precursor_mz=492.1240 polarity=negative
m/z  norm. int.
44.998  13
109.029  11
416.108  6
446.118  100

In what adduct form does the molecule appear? [M+HCOO]-. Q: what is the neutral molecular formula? C24H21N3O4S. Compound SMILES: CCN1C(=O)c2cccnc2Sc2cc(CNC(=O)C3COc4ccccc4O3)ccc21. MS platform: Orbitrap ID-X. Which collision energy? 15% (normalized).
